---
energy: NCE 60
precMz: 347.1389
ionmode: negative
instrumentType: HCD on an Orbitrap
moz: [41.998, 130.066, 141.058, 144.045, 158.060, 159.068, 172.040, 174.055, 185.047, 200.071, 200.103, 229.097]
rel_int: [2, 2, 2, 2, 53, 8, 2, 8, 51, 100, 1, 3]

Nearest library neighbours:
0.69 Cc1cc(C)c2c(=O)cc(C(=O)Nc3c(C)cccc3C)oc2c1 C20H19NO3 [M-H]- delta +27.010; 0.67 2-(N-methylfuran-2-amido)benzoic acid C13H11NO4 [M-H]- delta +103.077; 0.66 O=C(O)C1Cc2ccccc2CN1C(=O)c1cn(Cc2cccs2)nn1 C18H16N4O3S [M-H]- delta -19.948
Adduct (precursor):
[M-H]-
Formula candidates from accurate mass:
C21H23ClF2 (+1.6 ppm), C13H24N4O5S (-1.6 ppm), C14H25FN4OS2 (+2.3 ppm), C21H20N2O3 (-3.5 ppm); 34 CHNOPSFCl formulas within 5 ppm
What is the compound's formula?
C21H20N2O3
Note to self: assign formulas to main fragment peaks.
229.097 C13H13N2O2-, 200.071 C12H10NO2-, 185.047 C11H7NO2-, 174.055 C10H8NO2-, 159.068 C10H9NO-, 158.060 C10H8NO-
Any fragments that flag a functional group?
41.998 = cyanate
2D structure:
c12c([nH]c3ccc(C(=O)OC)cc13)CN(C(=O)Cc1ccccc1)CC2
